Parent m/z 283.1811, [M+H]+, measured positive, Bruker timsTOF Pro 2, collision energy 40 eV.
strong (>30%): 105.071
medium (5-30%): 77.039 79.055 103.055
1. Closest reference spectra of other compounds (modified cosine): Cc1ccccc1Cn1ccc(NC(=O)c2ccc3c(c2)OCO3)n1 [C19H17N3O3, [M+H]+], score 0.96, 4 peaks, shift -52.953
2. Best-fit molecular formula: C18H22N2O
3. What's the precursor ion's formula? C18H23N2O+
4. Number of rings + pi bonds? 9
5. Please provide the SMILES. c1(C(C)N(C)C(=O)NCCc2ccccc2)ccccc1
